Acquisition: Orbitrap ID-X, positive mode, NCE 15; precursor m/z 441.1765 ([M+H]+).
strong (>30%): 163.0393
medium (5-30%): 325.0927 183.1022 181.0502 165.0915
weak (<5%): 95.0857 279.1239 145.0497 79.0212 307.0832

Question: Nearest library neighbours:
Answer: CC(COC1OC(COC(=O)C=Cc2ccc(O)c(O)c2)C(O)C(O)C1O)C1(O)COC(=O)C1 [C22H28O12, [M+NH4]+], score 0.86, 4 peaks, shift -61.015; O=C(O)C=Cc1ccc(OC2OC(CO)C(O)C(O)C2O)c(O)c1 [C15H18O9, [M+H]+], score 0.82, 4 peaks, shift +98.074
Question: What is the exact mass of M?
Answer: 440.1682
Question: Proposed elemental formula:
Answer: C21H28O10
Question: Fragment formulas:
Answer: 325.0927 C15H17O8+; 183.1022 C10H15O3+; 181.0502 C9H9O4+; 165.0915 C10H13O2+; 163.0393 C9H7O3+
Question: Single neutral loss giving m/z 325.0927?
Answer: C6H12O2
